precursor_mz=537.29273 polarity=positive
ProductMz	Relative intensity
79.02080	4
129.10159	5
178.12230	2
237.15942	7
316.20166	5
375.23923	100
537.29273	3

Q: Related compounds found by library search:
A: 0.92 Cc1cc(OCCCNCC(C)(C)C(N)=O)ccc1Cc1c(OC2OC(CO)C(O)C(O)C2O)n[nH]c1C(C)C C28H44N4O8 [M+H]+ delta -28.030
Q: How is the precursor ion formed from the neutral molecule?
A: [M+H]+
Q: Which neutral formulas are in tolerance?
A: C23H40F3N6O3P (+0.5 ppm), C23H48F3N2O2PS2 (+1.4 ppm), C23H47ClF2N2O5S (-1.4 ppm), C26H40N4O8 (+1.6 ppm), C22H39ClF6N6 (+4.8 ppm); 136 CHNOPSFCl formulas within 5 ppm
Q: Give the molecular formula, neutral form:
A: C26H40N4O8
Q: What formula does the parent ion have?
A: C26H41N4O8+
Q: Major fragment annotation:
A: 375.23923 C20H31N4O3+; 237.15942 C13H21N2O2+; 129.10159 C6H13N2O+
Q: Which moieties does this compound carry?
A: amide; alcohol; secondary amine; glycoside; benzene ring; pyrazole
Q: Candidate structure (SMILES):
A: Cc1cc(OCCCNCCC(N)=O)ccc1Cc1c(OC2OC(CO)C(O)C(O)C2O)n[nH]c1C(C)C
Q: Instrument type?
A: Orbitrap ID-X
Q: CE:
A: 20% (normalized)
